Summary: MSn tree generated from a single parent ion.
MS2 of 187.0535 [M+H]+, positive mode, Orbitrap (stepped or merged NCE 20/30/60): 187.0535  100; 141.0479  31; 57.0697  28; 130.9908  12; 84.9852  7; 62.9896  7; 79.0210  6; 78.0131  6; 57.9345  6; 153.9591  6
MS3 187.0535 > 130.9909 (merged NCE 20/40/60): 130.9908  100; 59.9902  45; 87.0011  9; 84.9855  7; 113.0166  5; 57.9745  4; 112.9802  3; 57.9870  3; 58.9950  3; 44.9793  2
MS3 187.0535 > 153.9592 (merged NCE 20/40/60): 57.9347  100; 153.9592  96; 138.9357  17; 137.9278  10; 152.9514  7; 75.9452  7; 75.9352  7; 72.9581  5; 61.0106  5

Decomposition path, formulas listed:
C7H11N2O2S+ -(C4H8)-> C3H3N2O2S+
Formula	C7H10N2O2S
Smiles	CC(C)(C)c1nnc(C(=O)O)s1
